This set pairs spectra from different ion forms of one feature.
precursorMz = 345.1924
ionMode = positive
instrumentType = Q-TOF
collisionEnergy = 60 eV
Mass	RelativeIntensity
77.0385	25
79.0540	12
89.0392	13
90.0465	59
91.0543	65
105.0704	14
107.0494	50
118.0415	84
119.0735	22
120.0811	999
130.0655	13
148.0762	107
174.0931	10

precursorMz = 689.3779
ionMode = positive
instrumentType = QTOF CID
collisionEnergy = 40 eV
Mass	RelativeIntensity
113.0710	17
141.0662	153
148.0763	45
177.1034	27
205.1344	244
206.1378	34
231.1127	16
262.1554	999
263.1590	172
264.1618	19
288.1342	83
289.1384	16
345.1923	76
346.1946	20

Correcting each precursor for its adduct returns 344.1851 from 345.1924 as [M+H]+; 344.1853 from 689.3779 as [2M+H]+.
Deduce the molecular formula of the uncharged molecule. C18H24N4O3. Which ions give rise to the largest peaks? from the [2M+H]+ precursor, 345.1923 C18H25N4O3+; 288.1342 C15H18N3O3+; 262.1554 C14H20N3O2+; 205.1344 C12H17N2O+; 141.0662 C6H9N2O2+. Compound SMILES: C1CC1N(Cc1ccc(C(=O)NC)cc1)C(=O)CNC(=O)NC1CC1. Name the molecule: 4-({N-cyclopropyl-2-[(cyclopropylcarbamoyl)amino]acetamido}methyl)-N-methylbenzamide.
